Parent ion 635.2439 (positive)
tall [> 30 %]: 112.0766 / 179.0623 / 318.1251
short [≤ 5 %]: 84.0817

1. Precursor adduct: [2M+H]+
2. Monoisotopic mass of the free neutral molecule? 317.1176
3. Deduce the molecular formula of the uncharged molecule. C16H16FN3O3
4. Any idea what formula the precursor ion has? C32H33F2N6O6+
5. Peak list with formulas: 318.1251 C16H17FN3O3+, 112.0766 C6H10NO+
6. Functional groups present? amide, lactam, benzene ring, aryl fluoride
7. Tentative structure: c1(NC(=O)C2CCCC(=O)N2C)nc(-c2ccccc2F)co1
8. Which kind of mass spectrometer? Bruker timsTOF Pro 2
9. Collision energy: stepped 20/40/60 eV
10. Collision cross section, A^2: 264.5
